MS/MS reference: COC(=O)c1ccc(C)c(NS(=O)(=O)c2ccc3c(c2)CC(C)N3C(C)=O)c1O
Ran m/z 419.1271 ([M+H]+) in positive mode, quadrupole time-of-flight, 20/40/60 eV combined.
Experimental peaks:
149.048=100 C8H7NO2+; 238.054=59 C11H12NO3S+; 174.092=52 C11H12NO+; 181.074=50; 148.077=42 C9H10NO+; 387.101=20 C19H19N2O5S+; 132.082=12 C9H10N+; 121.053=11 C7H7NO+; 117.059=9; 93.058=9 C6H7N+; 190.087=7; 323.140=3; 105.071=3 C8H9+; 146.097=3 C10H12N+; 131.074=3 C9H9N+
Collision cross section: 192.3
